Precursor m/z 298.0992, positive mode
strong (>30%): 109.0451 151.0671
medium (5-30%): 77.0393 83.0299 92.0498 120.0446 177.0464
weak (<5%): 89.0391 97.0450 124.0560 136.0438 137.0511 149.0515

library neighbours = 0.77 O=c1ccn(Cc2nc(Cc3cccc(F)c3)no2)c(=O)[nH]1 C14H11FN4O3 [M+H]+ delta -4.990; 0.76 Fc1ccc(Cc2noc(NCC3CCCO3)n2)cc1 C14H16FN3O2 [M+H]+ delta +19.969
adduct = [M+H]+
neutral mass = 297.0914
formula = C16H12FN3O2
smiles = Cc1ccc(-c2noc(C(=O)Nc3ccccc3)n2)cc1F
instrument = Bruker timsTOF Pro 2
collision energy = stepped 20/40/60 eV
ccs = 249.4
